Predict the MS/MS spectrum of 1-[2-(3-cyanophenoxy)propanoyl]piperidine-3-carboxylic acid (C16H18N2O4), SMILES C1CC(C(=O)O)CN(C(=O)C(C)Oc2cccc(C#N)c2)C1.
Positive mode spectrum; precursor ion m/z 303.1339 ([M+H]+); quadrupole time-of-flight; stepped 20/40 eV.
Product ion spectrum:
166.0874/1.00,303.1347/0.70,146.0609/0.58,112.0759/0.49,156.1026/0.41,138.0921/0.38,84.0811/0.33,285.1242/0.30,257.1267/0.26,140.1080/0.20,130.0869/0.20,102.0345/0.20
